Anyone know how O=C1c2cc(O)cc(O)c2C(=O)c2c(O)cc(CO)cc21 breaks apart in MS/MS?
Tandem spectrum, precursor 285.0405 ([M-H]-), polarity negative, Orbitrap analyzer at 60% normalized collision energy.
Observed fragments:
30-100%: 195.044 [C13H7O2-], 211.039 [C13H7O3-], 224.047 [C14H8O3-], 241.049 [C14H9O4-], 257.044 [C14H9O5-], 268.036 [C15H8O5-]. 5-30%: 167.050, 183.044 [C12H7O2-], 239.033 [C14H7O4-], 240.041 [C14H8O4-], 255.028 [C14H7O5-], 285.039 [C15H9O6-].
